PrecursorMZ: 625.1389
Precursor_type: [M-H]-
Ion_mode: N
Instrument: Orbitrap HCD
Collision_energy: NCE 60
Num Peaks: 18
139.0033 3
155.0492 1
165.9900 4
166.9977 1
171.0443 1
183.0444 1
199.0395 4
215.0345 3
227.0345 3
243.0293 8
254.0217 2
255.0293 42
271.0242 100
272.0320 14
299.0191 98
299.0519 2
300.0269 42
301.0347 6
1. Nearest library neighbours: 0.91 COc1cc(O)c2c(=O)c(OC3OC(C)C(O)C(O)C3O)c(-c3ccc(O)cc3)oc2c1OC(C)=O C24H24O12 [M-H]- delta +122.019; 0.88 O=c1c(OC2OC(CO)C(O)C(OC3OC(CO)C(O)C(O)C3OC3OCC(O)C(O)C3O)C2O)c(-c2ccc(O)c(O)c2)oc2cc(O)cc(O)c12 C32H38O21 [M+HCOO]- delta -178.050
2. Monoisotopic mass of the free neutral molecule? 626.1483
3. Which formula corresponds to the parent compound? C27H30O17
4. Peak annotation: 300.0269 C15H8O7-; 299.0191 C15H7O7-; 271.0242 C14H7O6-
5. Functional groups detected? phenol; alcohol; glycoside; benzene ring
6. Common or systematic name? Linocinamarin
7. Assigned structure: Oc1cc(O)c(OC2OC(CO)C(O)C(O)C2O)c2oc(-c3ccc(O)cc3)c(OC3OC(CO)C(O)C(O)C3O)c(=O)c12
8. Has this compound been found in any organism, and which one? Rhodiola rosea
